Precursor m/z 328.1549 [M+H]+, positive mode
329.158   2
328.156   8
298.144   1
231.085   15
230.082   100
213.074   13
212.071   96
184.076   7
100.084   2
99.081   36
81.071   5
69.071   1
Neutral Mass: 327.1471
Candidate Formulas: C14H24F3NO2S (-1.1 ppm), C19H21NO4 (+1.7 ppm), C13H23F2NO6 (-5.3 ppm), C9H23Cl2N9 (+7.0 ppm); 39 CHNOPSFCl formulas within 10 ppm
Formula: C19H21NO4
Fragments: 230.082 C13H12NO3+, 212.071 C13H10NO2+, 184.076 C12H10NO+, 99.081 C6H11O+, 81.071 C6H9+
Groups: ester, benzene ring
Smiles: c1cccc(-c2nc(C(=O)OC(C)C3CCOC3)c(C3CC3)o2)c1
Name: 1-(oxolan-3-yl)ethyl 5-cyclopropyl-2-phenyl-1,3-oxazole-4-carboxylate
Instrument: Bruker timsTOF Pro 2
Collision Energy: 20 eV
Ccs: 177.1
